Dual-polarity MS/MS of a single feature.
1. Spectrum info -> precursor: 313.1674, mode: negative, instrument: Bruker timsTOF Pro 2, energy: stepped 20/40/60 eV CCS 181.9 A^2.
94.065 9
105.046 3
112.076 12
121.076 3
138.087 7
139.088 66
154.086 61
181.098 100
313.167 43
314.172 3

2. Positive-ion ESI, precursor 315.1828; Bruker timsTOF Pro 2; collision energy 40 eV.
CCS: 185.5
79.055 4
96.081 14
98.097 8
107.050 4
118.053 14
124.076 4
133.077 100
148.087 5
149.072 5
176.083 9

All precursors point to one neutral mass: 314.1747 from 313.1674 as [M-H]-; 314.1755 from 315.1828 as [M+H]+.
formula: C17H22N4O2
fragments: from the [M-H]- precursor, 121.076 C7H9N2-, 112.076 C6H10NO-, 94.065 C6H8N-
smiles: CCc1cnccc1-c1noc(C(NC(C)=O)C2CCCC2)n1
